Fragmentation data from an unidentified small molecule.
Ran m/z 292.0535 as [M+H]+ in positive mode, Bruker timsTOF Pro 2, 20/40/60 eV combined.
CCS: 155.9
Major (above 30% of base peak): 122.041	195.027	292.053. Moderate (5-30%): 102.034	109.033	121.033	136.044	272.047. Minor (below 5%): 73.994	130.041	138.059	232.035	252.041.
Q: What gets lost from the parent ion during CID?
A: FH (hydrogen fluoride) to 272.047
Q: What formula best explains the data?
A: C11H9F4N3S
Q: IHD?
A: 7
Q: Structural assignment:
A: CC(Sc1nnc(-c2ccccc2F)[nH]1)C(F)(F)F
